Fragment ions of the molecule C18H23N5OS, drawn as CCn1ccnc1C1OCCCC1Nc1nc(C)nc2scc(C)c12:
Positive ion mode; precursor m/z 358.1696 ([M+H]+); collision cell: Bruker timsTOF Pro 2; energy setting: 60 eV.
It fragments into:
strong (>30%): 151.0877 123.0563
medium (5-30%): 97.0770 69.0453 82.0530 163.0333 179.1190 81.0451 109.0770 110.0845
weak (<5%): 180.0599 95.0613 137.0719 95.0247 121.0767 133.0769 149.1081
Collision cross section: 183.7
